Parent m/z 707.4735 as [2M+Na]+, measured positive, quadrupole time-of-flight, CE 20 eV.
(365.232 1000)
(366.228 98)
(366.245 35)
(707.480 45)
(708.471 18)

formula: C20H30N4O
precursor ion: C40H60N8NaO2+
